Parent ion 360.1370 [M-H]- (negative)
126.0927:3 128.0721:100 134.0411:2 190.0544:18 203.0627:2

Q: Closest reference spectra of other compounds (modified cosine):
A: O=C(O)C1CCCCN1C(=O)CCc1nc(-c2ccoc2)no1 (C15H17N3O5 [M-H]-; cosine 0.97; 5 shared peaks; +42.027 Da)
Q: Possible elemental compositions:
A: C18H20FN3O4 (+1.4 ppm), C11H28N3O6PS (+1.8 ppm), C14H27F3NO2PS (-2.6 ppm); 79 CHNOPSFCl formulas within 10 ppm
Q: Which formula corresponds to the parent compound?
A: C18H20FN3O4
Q: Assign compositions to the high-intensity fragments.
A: 128.0721 C6H10NO2-, 126.0927 C7H12NO-
Q: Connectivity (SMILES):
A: Cc1ccc(-c2noc(CCC(=O)N3CCCCC3C(=O)O)n2)cc1F
Q: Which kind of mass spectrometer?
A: Bruker timsTOF Pro 2
Q: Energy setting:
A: 40 eV
Q: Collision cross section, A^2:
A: 196.7
